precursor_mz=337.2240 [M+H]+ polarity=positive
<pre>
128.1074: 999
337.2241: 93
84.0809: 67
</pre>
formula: C17H28N4O3
precursor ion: C17H29N4O3+
groups: amide; alcohol; tertiary amine; morpholine; pyrrolidine; pyrazole
smiles: Cn1cc(C2CN(C(=O)C(C)(C)N3CCOCC3)CC2CO)cn1
instrument: Bruker timsTOF Pro 2
collision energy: 20/40/60 eV combined
ccs: 185.1
